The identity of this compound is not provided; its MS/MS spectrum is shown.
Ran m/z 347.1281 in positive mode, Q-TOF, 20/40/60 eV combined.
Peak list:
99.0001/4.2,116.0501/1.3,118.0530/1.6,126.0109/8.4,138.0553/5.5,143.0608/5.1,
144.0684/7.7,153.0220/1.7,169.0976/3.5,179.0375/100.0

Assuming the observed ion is [M+H]+, M is 347.1281 - 1.0073 = 346.1208 Da.
For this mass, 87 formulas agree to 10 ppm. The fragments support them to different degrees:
C15H18N6O2S -1.1 ppm, 100%
C10H19ClN10S +1.4 ppm, 100%
C17H19ClN4O2 +3.4 ppm, 100%
No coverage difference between C17H19ClN4O2 and C15H18N6O2S was observed; formula = C17H19ClN4O2 (+3.4 ppm, RDBE 10).
Fragments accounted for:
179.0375 C9H8ClN2+, loss of C8H12N2O2
169.0976 C8H13N2O2+, loss of C9H7ClN2
144.0684 C9H8N2+, loss of C8H12ClN2O2
143.0608 C9H7N2+, loss of C8H13ClN2O2
138.0553 C7H8NO2+, loss of C10H12ClN3
Assign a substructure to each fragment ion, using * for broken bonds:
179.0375 *C(C)c1nc2cc(Cl)ccc2[nH]1
169.0976 *N(C)C(=O)c1nc(CC)oc1C
144.0684 *c1ccc2[nH]c(C(*)C)nc2c1
143.0608 *c1ccc2[nH]c(C(*)C)nc2c1
Taken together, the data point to CCc1nc(C(=O)N(C)C(C)c2nc3cc(Cl)ccc3[nH]2)c(C)o1 (C17H19ClN4O2).
Chiral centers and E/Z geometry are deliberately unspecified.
